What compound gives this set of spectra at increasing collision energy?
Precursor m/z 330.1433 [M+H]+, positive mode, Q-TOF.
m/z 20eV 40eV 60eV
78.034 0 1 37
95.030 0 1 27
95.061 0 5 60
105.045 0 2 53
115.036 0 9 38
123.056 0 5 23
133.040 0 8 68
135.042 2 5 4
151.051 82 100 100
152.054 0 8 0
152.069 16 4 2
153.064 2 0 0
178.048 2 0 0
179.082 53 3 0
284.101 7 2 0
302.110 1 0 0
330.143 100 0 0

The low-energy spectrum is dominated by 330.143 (C15H19F3N3O2+), the high-energy spectrum by 151.051 (C7H7N2O2+).
1. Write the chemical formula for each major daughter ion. 179.082 C9H11N2O2+; 152.069 C6H9F3N+; 151.051 C7H7N2O2+; 133.040 C7H5N2O+; 123.056 C6H7N2O+; 115.036 C6H5F2+; 105.045 C6H5N2+; 95.061 C5H7N2+
2. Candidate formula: C15H18F3N3O2
3. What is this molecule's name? (1R,5S,6R)-N-(2-ethoxy-5-methylpyridin-3-yl)-6-(trifluoromethyl)-3-azabicyclo[3.1.0]hexane-3-carboxamide
4. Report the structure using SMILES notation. CCOc1ncc(C)cc1NC(=O)N1CC2C(C1)C2C(F)(F)F
